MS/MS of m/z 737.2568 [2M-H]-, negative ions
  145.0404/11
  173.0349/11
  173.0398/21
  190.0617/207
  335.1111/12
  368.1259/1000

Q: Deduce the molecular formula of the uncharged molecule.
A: C19H19N3O5
Q: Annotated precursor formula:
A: C38H37N6O10-
Q: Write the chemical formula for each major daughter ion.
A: 368.1259 C19H18N3O5-; 190.0617 C9H8N3O2-
Q: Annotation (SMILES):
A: COc1ccc(C(CC(=O)O)NC(=O)Cn2c(=O)[nH]c3ccccc32)cc1
Q: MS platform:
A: Bruker timsTOF Pro 2
Q: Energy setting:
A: 40 eV
Q: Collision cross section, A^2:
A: 252.8
